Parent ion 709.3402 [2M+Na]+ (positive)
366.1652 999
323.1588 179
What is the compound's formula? C16H21N7O2
In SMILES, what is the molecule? CCCCC(NC(N)=O)c1nc(-c2cnn3c(C)cc(C)nc23)no1
MS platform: Bruker timsTOF Pro 2
Energy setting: 40 eV
CCS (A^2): 254.3
